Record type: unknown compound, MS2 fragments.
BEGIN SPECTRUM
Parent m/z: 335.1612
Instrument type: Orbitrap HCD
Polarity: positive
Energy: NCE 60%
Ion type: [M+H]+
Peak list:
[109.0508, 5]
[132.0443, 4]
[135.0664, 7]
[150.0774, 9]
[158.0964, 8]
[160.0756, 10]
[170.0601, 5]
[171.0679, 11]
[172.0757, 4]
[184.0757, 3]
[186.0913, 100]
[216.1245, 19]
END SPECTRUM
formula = C18H18N6O
rdbe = 13
groups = aniline nitrogen; benzene ring; piperidine
smiles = Cc1nnc2c(N3CCCC(c4nc5ccccc5o4)C3)nccn12
